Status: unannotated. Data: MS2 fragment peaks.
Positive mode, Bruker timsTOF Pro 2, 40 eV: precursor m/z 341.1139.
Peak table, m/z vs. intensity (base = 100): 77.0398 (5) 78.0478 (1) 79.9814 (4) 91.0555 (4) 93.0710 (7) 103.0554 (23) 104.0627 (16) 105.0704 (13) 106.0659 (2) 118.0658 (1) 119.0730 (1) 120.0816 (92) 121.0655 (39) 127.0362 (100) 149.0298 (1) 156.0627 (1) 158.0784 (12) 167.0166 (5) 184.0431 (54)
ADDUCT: [M+H]+
FORMULA: C16H18F2N2O2S
SMILES: c1(F)ccc(F)c(CN(C)C(C)c2ccc(S(N)(=O)=O)cc2)c1
